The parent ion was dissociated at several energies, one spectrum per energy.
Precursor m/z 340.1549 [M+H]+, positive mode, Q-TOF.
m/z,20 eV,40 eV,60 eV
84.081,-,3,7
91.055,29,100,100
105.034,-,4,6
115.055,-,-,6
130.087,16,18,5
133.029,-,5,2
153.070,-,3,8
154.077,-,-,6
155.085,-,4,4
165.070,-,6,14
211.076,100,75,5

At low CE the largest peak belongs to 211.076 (C14H11O2+); by high CE, 91.055 (C7H7+) is largest.
1. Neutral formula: C20H21NO4
2. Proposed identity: 2-oxo-2-(pyrrolidin-1-yl)ethyl 2-(benzyloxy)benzoate
3. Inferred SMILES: O=C(OCC(=O)N1CCCC1)c1ccccc1OCc1ccccc1
